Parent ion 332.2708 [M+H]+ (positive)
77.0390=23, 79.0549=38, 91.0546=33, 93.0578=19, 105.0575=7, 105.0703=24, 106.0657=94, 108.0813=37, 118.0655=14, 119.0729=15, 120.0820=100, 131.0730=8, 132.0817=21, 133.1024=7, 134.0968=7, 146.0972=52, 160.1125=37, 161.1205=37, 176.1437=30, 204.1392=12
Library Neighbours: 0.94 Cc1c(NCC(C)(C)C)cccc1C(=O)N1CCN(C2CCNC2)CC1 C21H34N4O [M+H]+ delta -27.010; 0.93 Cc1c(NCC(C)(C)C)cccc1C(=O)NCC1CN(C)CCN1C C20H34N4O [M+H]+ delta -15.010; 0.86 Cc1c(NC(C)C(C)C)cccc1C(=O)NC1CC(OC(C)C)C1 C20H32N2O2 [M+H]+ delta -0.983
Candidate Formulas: C18H38NO2P (-1.5 ppm), C20H33N3O (+3.5 ppm), C17H37N3OS (-6.7 ppm), C13H30FN9 (+8.2 ppm); 6 CHNOPSFCl formulas within 10 ppm
Formula: C20H33N3O
Fragments: 146.0972 C10H12N+; 120.0820 C8H10N+; 106.0657 C7H8N+
Smiles: Cc1c(NCC(C)(C)C)cccc1C(=O)N1CCC(CN(C)C)C1
Instrument: Bruker timsTOF Pro 2
Collision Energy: 60 eV
Ccs: 191.7
